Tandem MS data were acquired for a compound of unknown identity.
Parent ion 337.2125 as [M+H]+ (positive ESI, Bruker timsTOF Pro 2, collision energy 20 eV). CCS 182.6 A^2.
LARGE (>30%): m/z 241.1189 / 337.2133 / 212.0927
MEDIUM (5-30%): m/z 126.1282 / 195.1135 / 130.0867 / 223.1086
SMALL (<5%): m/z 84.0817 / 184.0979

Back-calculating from [M+H]+, 337.2125 - 1.0073 yields a neutral mass of 336.2052 Da.
Considering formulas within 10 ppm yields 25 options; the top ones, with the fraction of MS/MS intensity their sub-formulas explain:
C18H28N2O4 +0.9 ppm, 100%
C11H28N8O2S -1.1 ppm, 90%
C16H30F2N2OS +1.6 ppm, 84%
C19H24N6 -3.0 ppm, 83%
Best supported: C18H28N2O4, mass error +0.9 ppm, RDBE 6.
Assigned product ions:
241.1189 C11H17N2O4+, loss of C7H12
223.1086 C11H15N2O3+, loss of C7H14O
212.0927 C10H14NO4+, loss of C8H15N
195.1135 C10H15N2O2+, loss of C8H14O2
130.0867 C6H12NO2+, loss of C12H17NO2
126.1282 C8H16N+, loss of C10H13NO4
84.0817 C5H10N+, loss of C13H19NO4; tetrahydropyridinium (piperidine type)
So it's O=C(O)C1CCCCN1C(=O)C1CC(=O)N(C2CCCCCC2)C1, which fits C18H28N2O4.
